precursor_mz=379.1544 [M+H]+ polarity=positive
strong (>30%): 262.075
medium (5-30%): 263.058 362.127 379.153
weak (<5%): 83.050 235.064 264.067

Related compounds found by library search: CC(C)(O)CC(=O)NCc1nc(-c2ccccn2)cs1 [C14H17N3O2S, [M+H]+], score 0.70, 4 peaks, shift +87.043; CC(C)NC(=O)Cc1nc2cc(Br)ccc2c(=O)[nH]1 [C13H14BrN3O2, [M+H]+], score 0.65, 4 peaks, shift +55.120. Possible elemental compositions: C18H23ClN4O3 (+3.3 ppm), C12H22N6O8 (-7.4 ppm), C9H22F3N8O3P (-8.8 ppm); 118 CHNOPSFCl formulas within 10 ppm. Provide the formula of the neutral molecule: C18H23ClN4O3. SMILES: C1CC(C(=O)NC(C)(C)CC(N)=O)CCN1c1noc2ccc(Cl)cc12. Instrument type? Bruker timsTOF Pro 2. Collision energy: 20 eV. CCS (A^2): 185.7.
